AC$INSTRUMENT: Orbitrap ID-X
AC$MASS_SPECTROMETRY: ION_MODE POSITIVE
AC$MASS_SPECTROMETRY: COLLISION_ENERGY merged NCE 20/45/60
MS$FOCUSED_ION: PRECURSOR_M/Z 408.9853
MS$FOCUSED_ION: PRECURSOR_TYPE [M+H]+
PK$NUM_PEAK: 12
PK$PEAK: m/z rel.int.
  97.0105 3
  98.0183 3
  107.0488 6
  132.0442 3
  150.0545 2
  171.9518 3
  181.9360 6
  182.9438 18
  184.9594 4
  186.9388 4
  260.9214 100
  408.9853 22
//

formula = C16H13BrN2O4S
smiles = c1c(NC(=O)c2cc(S(C)(=O)=O)ccc2Br)ccc2c1C(=O)NC2
